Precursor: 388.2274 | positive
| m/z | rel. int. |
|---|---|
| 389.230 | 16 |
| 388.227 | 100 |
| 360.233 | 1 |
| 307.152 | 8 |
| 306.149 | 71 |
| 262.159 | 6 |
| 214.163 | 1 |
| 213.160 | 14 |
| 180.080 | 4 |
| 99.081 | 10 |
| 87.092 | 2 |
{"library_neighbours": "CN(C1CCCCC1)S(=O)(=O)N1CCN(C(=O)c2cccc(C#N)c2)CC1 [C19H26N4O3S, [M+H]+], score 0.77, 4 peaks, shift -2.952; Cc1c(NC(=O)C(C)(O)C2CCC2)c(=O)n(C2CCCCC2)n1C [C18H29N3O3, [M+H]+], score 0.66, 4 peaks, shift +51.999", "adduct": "[M+H]+", "formula": "C18H33N3O4S", "fragments": "306.149 C12H24N3O4S+, 262.159 C11H24N3O2S+, 213.160 C11H21N2O2+, 99.081 C6H11O+", "smiles": "CC1CCOC(C(=O)N2CCN(S(=O)(=O)N(C)C3CCCCC3)CC2)C1", "instrument": "Bruker timsTOF Pro 2", "collision_energy": "20 eV", "ccs": "196.3"}
